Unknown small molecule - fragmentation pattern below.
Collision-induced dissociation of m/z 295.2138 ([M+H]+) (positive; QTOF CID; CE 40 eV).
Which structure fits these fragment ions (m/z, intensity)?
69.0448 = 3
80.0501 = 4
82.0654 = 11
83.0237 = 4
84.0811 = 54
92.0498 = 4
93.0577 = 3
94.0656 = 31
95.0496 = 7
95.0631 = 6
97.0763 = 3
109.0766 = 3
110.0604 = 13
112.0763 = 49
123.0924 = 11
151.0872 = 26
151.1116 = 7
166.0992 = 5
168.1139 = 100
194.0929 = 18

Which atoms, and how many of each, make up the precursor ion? C15H27N4O2+. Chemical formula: C15H26N4O2. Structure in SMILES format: CCC(CC)CNC(=O)N1CCC(c2nc(C)no2)CC1.
